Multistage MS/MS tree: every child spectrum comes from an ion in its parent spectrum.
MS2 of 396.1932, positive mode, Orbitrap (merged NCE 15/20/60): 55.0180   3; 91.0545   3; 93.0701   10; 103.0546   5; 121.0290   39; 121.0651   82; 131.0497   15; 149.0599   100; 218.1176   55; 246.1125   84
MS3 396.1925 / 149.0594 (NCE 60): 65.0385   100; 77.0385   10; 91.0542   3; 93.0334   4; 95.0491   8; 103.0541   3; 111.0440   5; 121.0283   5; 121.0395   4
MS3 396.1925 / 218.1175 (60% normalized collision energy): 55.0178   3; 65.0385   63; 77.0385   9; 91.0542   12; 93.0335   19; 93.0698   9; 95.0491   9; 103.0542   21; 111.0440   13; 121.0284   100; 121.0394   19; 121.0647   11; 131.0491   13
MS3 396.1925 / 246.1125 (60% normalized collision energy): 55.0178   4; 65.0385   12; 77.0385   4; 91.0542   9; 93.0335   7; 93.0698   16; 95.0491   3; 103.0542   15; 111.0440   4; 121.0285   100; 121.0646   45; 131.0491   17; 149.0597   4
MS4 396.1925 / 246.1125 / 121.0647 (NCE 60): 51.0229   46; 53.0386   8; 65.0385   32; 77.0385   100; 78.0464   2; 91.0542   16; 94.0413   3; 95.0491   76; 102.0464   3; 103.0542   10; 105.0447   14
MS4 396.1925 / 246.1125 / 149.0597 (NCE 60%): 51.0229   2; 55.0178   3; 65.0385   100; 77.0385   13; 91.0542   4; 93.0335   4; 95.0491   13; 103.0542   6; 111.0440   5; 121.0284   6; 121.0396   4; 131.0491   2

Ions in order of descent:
C22H26N3O4+, minus C13H17N3O2 gives C9H9O2+
C22H26N3O4+, minus C9H10N2O2 gives C13H16NO2+
C22H26N3O4+, minus C8H10N2O gives C14H16NO3+, minus C6H7NO2 gives C8H9O+
C22H26N3O4+, minus C8H10N2O gives C14H16NO3+, minus C5H7NO gives C9H9O2+
1. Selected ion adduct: [M+H]+
2. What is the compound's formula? C22H25N3O4
3. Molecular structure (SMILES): CCOc1ccccc1C(=O)N1CCCC1C(=O)Nc1cccc(C(=O)NC)c1
